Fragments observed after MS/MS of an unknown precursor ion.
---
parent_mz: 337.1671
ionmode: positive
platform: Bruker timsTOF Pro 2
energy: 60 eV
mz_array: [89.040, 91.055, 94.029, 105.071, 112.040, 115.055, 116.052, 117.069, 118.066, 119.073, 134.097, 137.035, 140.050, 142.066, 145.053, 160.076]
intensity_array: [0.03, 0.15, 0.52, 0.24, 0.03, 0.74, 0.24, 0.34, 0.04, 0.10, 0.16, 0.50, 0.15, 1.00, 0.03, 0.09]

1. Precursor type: [M+H]+
2. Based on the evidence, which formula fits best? C19H20N4O2
3. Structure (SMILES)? c1ccc2c(c1)CCN(C(=O)Nc1ncccc1OCCCC#N)C2
4. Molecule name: N-[3-(3-cyanopropoxy)pyridin-2-yl]-1,2,3,4-tetrahydroisoquinoline-2-carboxamide
